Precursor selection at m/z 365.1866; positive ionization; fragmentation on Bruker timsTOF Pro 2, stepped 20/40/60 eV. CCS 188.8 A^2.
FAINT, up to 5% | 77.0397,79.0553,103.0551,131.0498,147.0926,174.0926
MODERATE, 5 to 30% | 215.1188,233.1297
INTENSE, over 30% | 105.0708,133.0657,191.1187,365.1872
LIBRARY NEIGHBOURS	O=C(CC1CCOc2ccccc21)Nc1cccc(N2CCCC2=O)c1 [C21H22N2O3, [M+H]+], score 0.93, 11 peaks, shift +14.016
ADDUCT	[M+H]+
NEUTRAL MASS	364.1787
CANDIDATE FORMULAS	C15H24N8OS (-0.2 ppm), C15H30ClN4O2P (-0.5 ppm), C15H29F4O3P (+0.8 ppm), C22H24N2O3 (+1.7 ppm); 60 CHNOPSFCl formulas within 10 ppm
FORMULA	C22H24N2O3
FRAGMENTS	233.1297 C13H17N2O2+; 215.1188 C13H15N2O+; 191.1187 C11H15N2O+; 133.0657 C9H9O+; 105.0708 C8H9+
SMILES	O=C(CC1CCOc2ccccc21)Nc1cccc(N2CCCCC2=O)c1
